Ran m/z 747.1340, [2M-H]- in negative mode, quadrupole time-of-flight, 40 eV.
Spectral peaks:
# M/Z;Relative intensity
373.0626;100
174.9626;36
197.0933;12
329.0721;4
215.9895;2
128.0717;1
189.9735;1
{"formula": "C15H19ClN2O5S", "rdbe": "7", "smiles": "C=CCCC(NC(=O)C(C)NS(=O)(=O)c1ccc(Cl)cc1)C(=O)O", "name": "2-[2-(4-chlorobenzenesulfonamido)propanamido]hex-5-enoic acid"}
